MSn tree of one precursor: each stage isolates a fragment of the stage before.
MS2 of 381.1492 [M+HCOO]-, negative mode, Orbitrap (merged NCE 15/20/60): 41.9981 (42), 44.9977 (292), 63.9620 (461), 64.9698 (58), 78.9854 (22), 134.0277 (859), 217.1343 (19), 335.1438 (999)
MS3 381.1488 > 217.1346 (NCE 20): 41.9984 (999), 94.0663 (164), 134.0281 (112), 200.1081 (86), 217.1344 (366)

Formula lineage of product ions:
C18H25N2O5S- -(C5H8O4S)-> C13H17N2O-
Molecular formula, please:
C17H24N2O3S
SMILES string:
O=C(NC(c1ccccc1)C1CCCC1)N1CCS(=O)(=O)CC1
